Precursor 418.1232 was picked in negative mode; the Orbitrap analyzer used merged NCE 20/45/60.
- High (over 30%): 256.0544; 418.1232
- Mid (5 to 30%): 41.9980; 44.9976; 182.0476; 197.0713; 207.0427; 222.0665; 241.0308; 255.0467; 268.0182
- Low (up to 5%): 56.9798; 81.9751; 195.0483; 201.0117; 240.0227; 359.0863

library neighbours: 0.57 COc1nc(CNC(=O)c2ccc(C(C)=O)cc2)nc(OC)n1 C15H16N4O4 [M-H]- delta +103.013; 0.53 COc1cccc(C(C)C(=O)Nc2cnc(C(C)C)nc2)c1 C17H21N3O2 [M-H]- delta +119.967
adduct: [M-H]-
candidate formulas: C23H21N3O3S (+0.3 ppm), C21H15F2N7O (-0.3 ppm), C12H18FN9O7 (-2.0 ppm), C14H21F4N3O7 (-2.6 ppm), C16H24ClFN5O3P (+3.7 ppm); 92 CHNOPSFCl formulas within 5 ppm
formula: C23H21N3O3S
diagnostic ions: 41.9980 = cyanate
name: 3-(3-methoxyphenyl)-N-(6-methyl-5-oxo-5,6-dihydropyrido[2,3-b][1,5]benzothiazepin-9-yl)propanamide
smiles: COc1cccc(CCC(=O)Nc2ccc3c(c2)Sc2ncccc2C(=O)N3C)c1
